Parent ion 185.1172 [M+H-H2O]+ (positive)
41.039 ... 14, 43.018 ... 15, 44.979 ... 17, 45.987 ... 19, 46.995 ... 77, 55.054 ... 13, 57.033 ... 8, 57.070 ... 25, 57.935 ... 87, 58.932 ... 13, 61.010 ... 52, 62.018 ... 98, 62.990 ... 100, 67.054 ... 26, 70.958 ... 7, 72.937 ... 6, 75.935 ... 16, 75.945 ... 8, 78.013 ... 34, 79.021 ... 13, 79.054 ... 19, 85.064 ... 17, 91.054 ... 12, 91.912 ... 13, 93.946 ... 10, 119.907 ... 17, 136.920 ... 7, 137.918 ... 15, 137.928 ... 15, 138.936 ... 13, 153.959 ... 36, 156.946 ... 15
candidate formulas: C10H18O4 (-0.1 ppm)
formula: C10H18O4
instrument: Orbitrap ID-X
collision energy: 60% (normalized)
